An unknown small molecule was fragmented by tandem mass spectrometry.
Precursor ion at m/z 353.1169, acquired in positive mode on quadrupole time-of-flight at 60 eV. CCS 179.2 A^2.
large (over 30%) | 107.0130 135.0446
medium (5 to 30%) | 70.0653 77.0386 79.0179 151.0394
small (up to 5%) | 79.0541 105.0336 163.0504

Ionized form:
[M+H]+
Mass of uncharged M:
352.1093
Ion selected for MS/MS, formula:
C16H21N2O5S+
Which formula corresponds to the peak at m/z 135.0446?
C8H7O2+
Assign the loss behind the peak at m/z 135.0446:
C8H14N2O3S
What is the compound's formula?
C16H20N2O5S
Any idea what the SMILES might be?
C=CCNC(=O)C1CCCN1S(=O)(=O)c1ccc2c(c1)OCCO2
What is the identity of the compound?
1-(2,3-dihydro-1,4-benzodioxine-6-sulfonyl)-N-(prop-2-en-1-yl)pyrrolidine-2-carboxamide
